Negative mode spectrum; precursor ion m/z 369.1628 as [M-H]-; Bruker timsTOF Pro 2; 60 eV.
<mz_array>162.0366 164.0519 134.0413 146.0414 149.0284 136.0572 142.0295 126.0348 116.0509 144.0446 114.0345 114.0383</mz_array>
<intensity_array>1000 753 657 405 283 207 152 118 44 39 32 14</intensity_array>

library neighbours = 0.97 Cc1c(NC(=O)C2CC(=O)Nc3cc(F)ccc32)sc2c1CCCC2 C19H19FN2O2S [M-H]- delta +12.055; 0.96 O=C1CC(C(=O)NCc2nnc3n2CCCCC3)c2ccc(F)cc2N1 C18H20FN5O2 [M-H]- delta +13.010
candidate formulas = C21H23FN2O3 (+2.2 ppm), C11H24F2N8O2S (-2.8 ppm), C16H24ClFN6O (+4.5 ppm), C16H29F3N2S2 (-6.3 ppm), C15H28ClFN2O5 (+8.1 ppm); 75 CHNOPSFCl formulas within 10 ppm
formula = C21H23FN2O3
fragments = 164.0519 C9H7FNO-; 162.0366 C9H5FNO-; 134.0413 C8H5FN-
smiles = CC(C)OCc1cccc(CNC(=O)C2CC(=O)Nc3cc(F)ccc32)c1
name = 7-fluoro-2-oxo-N-({3-[(propan-2-yloxy)methyl]phenyl}methyl)-1,2,3,4-tetrahydroquinoline-4-carboxamide
